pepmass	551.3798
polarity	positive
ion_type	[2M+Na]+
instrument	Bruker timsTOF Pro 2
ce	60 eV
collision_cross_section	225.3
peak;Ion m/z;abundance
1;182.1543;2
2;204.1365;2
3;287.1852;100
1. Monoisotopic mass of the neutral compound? 264.1950
2. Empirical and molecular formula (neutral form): C14H24N4O
3. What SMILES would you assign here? Cn1cnnc1CN(CC1CCCO1)C1CCCC1
